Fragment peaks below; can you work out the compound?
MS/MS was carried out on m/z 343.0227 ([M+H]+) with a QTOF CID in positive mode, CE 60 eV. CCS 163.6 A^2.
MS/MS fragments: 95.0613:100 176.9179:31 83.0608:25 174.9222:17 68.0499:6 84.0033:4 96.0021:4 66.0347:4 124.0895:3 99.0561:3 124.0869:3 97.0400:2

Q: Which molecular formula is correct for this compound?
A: C12H15BrN4OS
Q: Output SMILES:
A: CN(Cc1cnn(C)c1)C(=O)NCc1cc(Br)cs1
